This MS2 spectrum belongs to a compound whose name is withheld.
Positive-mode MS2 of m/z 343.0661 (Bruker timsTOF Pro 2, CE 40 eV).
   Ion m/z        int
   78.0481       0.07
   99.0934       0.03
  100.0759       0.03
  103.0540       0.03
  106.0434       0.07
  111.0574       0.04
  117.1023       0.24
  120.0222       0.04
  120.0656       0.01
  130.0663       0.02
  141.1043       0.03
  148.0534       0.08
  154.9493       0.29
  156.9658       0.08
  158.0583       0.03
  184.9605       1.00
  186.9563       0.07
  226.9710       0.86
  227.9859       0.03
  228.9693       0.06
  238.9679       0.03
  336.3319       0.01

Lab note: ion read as [M+H]+, so M = 343.0661 - 1.0073 = 342.0588 Da.
Elemental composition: C14H19BrN2O3, +2.7 ppm, RDBE 6.
Interpretation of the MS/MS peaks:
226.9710 C9H8BrO2+, loss of C5H12N2O
184.9605 C7H6BrO+, loss of C7H14N2O2
156.9658 C6H6Br+, loss of C8H14N2O3
154.9493 C6H4Br+, loss of C8H16N2O3
148.0534 C9H8O2+, loss of C5H12BrN2O
117.1023 C5H13N2O+, loss of C9H7BrO2
78.0481 C6H6+, loss of C8H14BrN2O3
Annotation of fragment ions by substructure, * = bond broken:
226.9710 *C(=O)CCOc1cccc(Br)c1
184.9605 *COc1cccc(Br)c1
156.9658 *c1cccc(Br)c1
154.9493 *c1cccc(Br)c1
Our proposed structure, c1c(Br)cccc1OCCC(=O)NCC(=O)NC(C)C, matches the formula C14H19BrN2O3.
